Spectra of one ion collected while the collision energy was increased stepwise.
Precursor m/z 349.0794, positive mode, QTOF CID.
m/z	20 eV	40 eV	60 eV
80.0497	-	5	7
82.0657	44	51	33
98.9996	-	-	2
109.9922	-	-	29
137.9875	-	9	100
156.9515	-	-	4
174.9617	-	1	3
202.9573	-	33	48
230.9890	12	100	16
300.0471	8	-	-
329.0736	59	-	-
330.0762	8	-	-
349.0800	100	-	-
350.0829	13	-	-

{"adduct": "[M+H]+", "fragments": "329.0736 C14H18ClN2O3S+; 230.9890 C9H8ClO3S+; 202.9573 C7H4ClO3S+; 82.0657 C5H8N+", "formula": "C14H18ClFN2O3S", "smiles": "CCS(=O)(=O)c1ccc(Cl)c(C(=O)NC2CCNCC2F)c1"}
